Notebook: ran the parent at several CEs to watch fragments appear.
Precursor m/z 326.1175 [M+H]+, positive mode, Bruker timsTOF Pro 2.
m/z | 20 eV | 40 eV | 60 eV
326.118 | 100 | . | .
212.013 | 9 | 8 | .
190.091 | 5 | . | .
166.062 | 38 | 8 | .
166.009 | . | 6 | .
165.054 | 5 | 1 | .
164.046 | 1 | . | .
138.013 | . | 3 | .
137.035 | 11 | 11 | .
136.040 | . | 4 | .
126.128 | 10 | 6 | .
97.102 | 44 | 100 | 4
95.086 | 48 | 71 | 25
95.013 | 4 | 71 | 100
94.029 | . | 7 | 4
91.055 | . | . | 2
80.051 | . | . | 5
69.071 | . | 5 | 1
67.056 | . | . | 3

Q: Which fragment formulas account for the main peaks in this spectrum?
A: 166.062 C7H8N3O2+, 137.035 C6H5N2O2+, 97.102 C7H13+, 95.086 C7H11+
Q: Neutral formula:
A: C14H19N3O4S
Q: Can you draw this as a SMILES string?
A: O=S(=O)(CC1CCCCC1)NCc1noc(-c2ccco2)n1
Q: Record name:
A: 1-cyclohexyl-N-{[5-(furan-2-yl)-1,2,4-oxadiazol-3-yl]methyl}methanesulfonamide
